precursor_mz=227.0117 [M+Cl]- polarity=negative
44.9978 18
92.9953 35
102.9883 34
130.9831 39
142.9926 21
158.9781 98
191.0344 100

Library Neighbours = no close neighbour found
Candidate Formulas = C10H8O4 (+0.2 ppm), C8H10F2OS (+1.3 ppm), C5H9ClN4O2 (+4.7 ppm)
Formula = C10H8O4
Precursor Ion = C10H8ClO4-
Fragments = 191.0344 C10H7O4-
Rdbe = 7
Class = Hydroxycoumarins
Groups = phenol, benzene ring
Smiles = Cc1cc(=O)oc2cc(O)c(O)cc12
Name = 4-Methylesculetin
Instrument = Orbitrap ID-X
Collision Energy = NCE 15/20/60 merged
